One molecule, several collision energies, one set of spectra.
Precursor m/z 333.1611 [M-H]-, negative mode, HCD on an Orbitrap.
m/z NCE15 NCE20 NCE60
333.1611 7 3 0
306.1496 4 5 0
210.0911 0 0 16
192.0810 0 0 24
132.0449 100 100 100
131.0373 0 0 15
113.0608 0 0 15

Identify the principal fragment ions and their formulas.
210.0911 C14H12NO-; 192.0810 C14H10N-; 132.0449 C8H6NO-; 131.0373 C8H5NO-
Anyone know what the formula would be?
C21H22N2O2
2D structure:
N#CCc1ccc(OCc2cccc(NC(=O)C3CCCC3)c2)cc1
